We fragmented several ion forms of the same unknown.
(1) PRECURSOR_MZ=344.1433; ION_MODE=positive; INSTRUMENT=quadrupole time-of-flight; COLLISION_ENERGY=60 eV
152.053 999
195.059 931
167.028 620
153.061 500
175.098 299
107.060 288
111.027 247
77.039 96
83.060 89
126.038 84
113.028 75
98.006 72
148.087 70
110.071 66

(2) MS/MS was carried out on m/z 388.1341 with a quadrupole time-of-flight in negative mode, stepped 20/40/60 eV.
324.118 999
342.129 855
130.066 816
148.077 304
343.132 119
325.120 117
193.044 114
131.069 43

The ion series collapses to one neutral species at 343.1360 from 344.1433 as [M+H]+; 343.1359 from 388.1341 as [M+HCOO]-.
Formula: C18H21N3O2S
Fragments: from the [M+HCOO]- precursor, 342.129 C18H20N3O2S-, 324.118 C18H18N3OS-, 193.044 C9H9N2OS-, 148.077 C9H10NO-, 130.066 C9H8N-
Smiles: Cc1nc2c(s1)C(NC(=O)NC1c3ccccc3CC1O)CCC2
